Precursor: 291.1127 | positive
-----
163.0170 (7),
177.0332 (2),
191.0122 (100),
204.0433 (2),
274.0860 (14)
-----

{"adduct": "[M+H]+", "formula": "C13H14F4N2O", "precursor_ion": "C13H15F4N2O+", "smiles": "NCC1CCCN1C(=O)c1cccc(C(F)(F)F)c1F", "instrument": "Bruker timsTOF Pro 2", "collision_energy": "40 eV"}
